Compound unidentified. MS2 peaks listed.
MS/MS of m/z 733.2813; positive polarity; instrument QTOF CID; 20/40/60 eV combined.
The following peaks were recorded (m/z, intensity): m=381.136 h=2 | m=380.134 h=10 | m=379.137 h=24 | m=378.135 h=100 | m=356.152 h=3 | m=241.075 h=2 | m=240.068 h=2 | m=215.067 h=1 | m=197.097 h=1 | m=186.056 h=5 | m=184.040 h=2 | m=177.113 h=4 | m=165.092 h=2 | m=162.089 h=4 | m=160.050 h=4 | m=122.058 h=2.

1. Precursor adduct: [2M+Na]+
2. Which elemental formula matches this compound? C17H25NO5S
3. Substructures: amide; sulfone; methoxy; benzene ring
4. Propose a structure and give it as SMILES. CCN(C(=O)C(C)Oc1ccc(C)cc1OC)C1CCS(=O)(=O)C1
